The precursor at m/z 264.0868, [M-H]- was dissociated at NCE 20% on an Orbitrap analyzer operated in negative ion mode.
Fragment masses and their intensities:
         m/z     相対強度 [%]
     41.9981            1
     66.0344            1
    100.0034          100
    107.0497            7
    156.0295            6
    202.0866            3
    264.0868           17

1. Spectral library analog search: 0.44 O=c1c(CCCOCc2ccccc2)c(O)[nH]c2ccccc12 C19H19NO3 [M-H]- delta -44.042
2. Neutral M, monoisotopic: 265.0950
3. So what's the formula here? C13H15NO5
4. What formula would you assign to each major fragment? 156.0295 C6H6NO4-, 107.0497 C7H7O-, 100.0034 C3H2NO3-
5. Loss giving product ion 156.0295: C7H8O
6. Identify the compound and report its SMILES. O=C(O)C1C(O)CCN1C(=O)OCc1ccccc1
